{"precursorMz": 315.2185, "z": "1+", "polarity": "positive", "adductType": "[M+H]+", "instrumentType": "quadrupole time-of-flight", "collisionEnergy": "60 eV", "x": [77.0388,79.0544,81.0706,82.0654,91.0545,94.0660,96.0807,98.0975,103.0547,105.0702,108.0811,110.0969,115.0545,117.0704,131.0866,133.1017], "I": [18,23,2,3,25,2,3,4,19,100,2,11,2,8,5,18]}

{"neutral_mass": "314.2107", "precursor_ion": "C18H27N4O+", "formula": "C18H26N4O", "smiles": "CCc1ccccc1CCN1CCCC(O)(Cn2ccnn2)C1"}
